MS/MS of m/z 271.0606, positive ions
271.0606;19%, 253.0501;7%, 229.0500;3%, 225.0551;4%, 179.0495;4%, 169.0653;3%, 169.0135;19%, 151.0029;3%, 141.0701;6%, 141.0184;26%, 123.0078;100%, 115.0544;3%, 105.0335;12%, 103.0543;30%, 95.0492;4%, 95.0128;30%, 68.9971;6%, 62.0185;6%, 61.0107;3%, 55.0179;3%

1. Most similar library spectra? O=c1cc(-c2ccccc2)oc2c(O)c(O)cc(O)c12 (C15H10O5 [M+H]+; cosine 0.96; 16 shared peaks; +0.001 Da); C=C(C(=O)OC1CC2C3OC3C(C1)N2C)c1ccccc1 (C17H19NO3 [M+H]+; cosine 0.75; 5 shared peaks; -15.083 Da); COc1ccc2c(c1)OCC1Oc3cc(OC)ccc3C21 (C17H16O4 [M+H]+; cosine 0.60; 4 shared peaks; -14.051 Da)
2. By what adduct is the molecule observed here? [M+H]+
3. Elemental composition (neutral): C15H10O5
4. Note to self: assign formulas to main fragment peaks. 253.0501 C15H9O4+; 225.0551 C14H9O3+
5. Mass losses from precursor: H2O (water) to 253.0501
6. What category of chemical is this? Flavones
7. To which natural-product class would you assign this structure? Shikimates and Phenylpropanoids > Flavonoids > Flavones
8. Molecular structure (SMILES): c1(=O)cc(-c2ccccc2)oc2cc(O)c(O)c(O)c12
9. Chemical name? baicalein
10. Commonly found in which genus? Scutellaria
11. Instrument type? Orbitrap ID-X
12. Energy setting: 60% (normalized)
